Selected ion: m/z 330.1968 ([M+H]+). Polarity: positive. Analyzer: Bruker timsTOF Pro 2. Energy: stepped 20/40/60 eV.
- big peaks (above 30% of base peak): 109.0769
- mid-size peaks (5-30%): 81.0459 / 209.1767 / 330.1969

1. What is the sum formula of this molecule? C14H27N5O2S
2. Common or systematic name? 4-[(1-ethyl-1H-pyrazol-4-yl)methyl]-N-(propan-2-yl)-1,4-diazepane-1-sulfonamide
3. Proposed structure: c1c(CN2CCCN(S(=O)(=O)NC(C)C)CC2)cnn1CC
